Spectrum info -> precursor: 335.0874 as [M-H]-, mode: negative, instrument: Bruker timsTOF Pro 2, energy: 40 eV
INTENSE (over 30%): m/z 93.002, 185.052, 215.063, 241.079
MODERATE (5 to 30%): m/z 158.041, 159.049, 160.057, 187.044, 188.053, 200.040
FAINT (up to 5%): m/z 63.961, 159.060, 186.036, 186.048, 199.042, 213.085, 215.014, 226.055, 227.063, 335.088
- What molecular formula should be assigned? C16H17FN2O3S
- SMILES: CCS(=O)(=O)C1CN(C(=O)c2c[nH]cc2-c2ccc(F)cc2)C1
